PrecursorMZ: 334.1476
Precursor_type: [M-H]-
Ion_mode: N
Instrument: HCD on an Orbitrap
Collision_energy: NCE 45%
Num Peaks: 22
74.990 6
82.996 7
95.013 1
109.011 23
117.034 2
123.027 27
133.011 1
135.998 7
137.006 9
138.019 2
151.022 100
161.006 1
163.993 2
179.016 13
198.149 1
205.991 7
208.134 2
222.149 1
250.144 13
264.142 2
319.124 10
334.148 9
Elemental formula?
C18H25NO3S
Output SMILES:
C1(c2cccs2)C(C(C)=O)=C(O)C(=O)N1CC(CC)CCCC
What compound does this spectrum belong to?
4-acetyl-1-(2-ethylhexyl)-3-hydroxy-5-(2-thienyl)-1,5-dihydro-2H-pyrrol-2-one
